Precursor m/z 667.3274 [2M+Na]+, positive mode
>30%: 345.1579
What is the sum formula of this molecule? C20H22N2O2
Double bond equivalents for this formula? 11
MS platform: Bruker timsTOF Pro 2
Collision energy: 40 eV
Collision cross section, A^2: 264.4
